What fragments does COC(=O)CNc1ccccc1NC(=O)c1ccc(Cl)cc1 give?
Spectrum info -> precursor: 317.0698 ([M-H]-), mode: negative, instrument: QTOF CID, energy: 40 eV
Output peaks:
111.001 / 39 C6H4Cl-, 117.046 / 100 C7H5N2-, 132.033 / 64 C7H4N2O-, 145.041 / 85 C8H5N2O-, 173.035 / 11 C9H5N2O2-
227.039 / 30 C13H8ClN2-, 257.049 / 22 C14H10ClN2O-, 285.044 / 9 C15H10ClN2O2-
Ion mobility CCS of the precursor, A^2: 174.6
